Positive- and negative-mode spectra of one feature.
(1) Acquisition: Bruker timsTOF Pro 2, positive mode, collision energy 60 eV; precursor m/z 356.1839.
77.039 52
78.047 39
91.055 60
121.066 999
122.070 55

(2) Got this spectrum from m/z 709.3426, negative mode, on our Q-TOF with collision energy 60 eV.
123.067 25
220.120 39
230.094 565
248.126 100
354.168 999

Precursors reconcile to 355.1766 from 356.1839 as [M+H]+, 355.1749 from 709.3426 as [2M-H]-.
- Predicted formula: C17H21N7O2
- Assign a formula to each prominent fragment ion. from the [M+H]+ precursor, 121.066 C8H9O+, 91.055 C7H7+, 78.047 C6H6+, 77.039 C6H5+
- SMILES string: CCCC(NC(=O)c1cnn(Cc2ccc(OC)cc2)c1)c1nnn[nH]1
- Name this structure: 1-[(4-methoxyphenyl)methyl]-N-[1-(1H-1,2,3,4-tetrazol-5-yl)butyl]-1H-pyrazole-4-carboxamide
